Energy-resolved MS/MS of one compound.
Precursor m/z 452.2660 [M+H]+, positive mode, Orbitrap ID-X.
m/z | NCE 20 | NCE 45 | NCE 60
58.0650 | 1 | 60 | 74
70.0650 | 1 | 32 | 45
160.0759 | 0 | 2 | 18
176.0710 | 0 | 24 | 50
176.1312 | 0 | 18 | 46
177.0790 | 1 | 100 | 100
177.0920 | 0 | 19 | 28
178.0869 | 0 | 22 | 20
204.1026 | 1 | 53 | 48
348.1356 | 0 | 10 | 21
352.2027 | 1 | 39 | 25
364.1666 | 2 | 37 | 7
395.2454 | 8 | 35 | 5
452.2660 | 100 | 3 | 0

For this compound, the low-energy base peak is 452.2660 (C25H34N5O3+) and the high-energy base peak is 177.0790 (C10H11NO2+).
{"fragments": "395.2454 C23H31N4O2+, 364.1666 C21H22N3O3+, 352.2027 C21H26N3O2+, 348.1356 C20H18N3O3+, 204.1026 C12H14NO2+, 178.0869 C10H12NO2+, 177.0920 C11H13O2+, 177.0790 C10H11NO2+", "formula": "C25H33N5O3", "name": "(rac)-BAY1238097", "smiles": "CNC(=O)N1N=C(c2ccc(N3CCN(C)CC3)cc2)c2cc(OC)c(OC)cc2CC1C"}
